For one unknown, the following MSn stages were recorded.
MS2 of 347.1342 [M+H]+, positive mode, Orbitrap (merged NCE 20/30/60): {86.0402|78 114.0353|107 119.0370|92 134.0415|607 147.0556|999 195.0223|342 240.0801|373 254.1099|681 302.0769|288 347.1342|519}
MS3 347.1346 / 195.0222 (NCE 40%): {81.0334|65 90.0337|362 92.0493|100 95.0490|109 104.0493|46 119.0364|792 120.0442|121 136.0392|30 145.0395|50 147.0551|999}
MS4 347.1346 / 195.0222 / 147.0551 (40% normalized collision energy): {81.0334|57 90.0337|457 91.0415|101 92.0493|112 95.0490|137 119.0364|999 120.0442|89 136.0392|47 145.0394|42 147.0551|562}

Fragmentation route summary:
C14H21F2N4O2S+, minus C6H14F2N2 gives C8H7N2O2S+, minus OS gives C8H7N2O+
MolecularFormula: C14H20F2N4O2S. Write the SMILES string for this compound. CN=S(=O)(c1ccc(NC(=O)N2CCC(F)(F)C2)cc1)N(C)C. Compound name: 3,3-difluoro-N-[4-(trimethyl-S-aminosulfonimidoyl)phenyl]pyrrolidine-1-carboxamide.
